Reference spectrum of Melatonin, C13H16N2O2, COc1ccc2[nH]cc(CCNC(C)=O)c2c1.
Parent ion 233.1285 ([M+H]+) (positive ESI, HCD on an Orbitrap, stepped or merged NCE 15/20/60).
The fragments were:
# >30%
174.0914 [C11H12NO+] / 159.0681 [C10H9NO+]
# 5-30%
131.0731 [C9H9N+] / 143.0731 [C10H9N+] / 130.0653 [C9H8N+] / 216.1023 [C13H14NO2+]
# <5%
233.1288 [C13H17N2O2+] / 115.0543 [C9H7+] / 144.0809 [C10H10N+]
